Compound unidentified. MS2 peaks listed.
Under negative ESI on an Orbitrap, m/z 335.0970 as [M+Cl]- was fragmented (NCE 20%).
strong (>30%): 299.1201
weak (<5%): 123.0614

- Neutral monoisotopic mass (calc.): 300.1274
- Any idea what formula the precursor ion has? C17H17ClFN2O2-
- Based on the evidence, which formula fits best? C17H17FN2O2
- Hydrogen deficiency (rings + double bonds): 10
- Which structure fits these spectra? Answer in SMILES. CC(C(=O)Nc1cnc2c(c1)COCC2)c1cccc(F)c1
